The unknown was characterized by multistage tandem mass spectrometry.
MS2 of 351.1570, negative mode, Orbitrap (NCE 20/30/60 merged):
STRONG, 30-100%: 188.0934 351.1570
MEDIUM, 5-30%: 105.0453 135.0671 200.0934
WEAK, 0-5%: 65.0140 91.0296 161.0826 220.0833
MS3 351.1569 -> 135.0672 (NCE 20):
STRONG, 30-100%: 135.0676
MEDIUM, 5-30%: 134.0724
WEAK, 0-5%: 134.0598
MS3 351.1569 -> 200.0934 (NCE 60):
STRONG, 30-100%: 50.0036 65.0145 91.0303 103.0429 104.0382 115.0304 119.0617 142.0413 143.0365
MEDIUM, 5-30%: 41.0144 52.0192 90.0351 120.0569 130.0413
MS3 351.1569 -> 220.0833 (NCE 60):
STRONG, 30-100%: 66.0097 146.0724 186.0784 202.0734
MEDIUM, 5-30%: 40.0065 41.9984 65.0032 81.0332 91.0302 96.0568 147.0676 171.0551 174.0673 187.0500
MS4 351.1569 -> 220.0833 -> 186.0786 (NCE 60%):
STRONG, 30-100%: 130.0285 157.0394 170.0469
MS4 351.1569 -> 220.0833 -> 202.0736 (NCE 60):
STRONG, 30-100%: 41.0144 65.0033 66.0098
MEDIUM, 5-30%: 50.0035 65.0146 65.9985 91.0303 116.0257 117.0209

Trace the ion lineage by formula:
C18H19N6O2- -(C12H12N2O2)-> C6H7N4-
C18H19N6O2- -(C8H9NO2)-> C10H10N5-
Adduct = [M-H]-
Formula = C18H20N6O2
Smiles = CCc1nc(C2CN(C(=O)c3ccc(OC)cc3)Cc3cn[nH]c32)n[nH]1
Name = 3-ethyl-5-[5-(4-methoxybenzoyl)-2H,4H,5H,6H,7H-pyrazolo[4,3-c]pyridin-7-yl]-4H-1,2,4-triazole
